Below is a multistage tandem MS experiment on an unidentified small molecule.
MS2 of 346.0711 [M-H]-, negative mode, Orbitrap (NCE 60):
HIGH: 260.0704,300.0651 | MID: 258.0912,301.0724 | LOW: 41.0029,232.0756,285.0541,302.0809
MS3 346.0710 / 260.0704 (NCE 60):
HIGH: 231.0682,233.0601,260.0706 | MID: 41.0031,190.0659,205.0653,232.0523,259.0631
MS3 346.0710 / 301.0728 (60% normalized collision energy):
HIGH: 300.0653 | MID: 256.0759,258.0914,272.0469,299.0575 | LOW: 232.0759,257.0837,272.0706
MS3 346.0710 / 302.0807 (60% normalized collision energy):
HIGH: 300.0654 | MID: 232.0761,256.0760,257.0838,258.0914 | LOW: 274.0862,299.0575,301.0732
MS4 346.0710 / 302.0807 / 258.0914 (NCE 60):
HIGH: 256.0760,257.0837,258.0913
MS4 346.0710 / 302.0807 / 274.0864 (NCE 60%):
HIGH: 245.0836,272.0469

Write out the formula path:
C20H12NO5-, minus CHO2 gives C19H11NO3-
C20H12NO5-, minus CO2 gives C19H12NO3-, minus CO2 gives C18H12NO-
C20H12NO5-, minus CO2 gives C19H12NO3-, minus CO gives C18H12NO2-
FORMULA: C20H13NO5
CLASS: 1-benzopyrans
SMILES: Nc1ccc2c(c1)C(=O)OC21c2ccc(O)cc2Oc2cc(O)ccc21
NAME: 5-Aminofluorescein
